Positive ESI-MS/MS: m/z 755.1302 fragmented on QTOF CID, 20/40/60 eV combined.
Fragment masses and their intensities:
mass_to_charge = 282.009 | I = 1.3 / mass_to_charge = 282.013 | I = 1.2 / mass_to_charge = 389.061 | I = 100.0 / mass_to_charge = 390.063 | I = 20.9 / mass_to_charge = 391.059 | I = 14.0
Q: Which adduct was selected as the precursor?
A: [2M+Na]+
Q: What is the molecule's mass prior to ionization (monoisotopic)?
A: 366.0708
Q: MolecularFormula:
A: C16H18N2O4S2
